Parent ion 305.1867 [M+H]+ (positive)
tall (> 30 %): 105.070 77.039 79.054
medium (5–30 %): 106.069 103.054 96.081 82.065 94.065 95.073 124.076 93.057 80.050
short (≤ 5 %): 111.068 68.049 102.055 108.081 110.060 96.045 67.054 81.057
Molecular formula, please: C17H24N2O3
Assigned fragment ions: 105.070 C8H9+; 103.054 C8H7+; 96.081 C6H10N+; 95.073 C6H9N+; 94.065 C6H8N+; 82.065 C5H8N+; 79.054 C6H7+; 77.039 C6H5+
Structure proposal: COC(=O)CN1CCC(C(=O)NCc2ccc(C)cc2)CC1
Instrument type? Bruker timsTOF Pro 2
Collision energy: 60 eV
Collision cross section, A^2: 178.9
